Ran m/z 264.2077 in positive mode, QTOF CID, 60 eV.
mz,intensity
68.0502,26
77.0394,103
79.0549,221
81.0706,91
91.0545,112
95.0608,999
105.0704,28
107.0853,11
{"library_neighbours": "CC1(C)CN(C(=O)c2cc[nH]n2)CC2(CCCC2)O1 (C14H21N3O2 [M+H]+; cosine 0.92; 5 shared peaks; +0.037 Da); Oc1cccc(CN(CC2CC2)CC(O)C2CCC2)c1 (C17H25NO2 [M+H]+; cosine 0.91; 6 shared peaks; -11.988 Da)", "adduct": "[M+H]+", "formula": "C15H25N3O", "smiles": "CCOC1CC(NCc2c[nH]nc2C)C12CCCC2", "name": "3-ethoxy-N-[(3-methyl-1H-pyrazol-4-yl)methyl]spiro[3.4]octan-1-amine"}
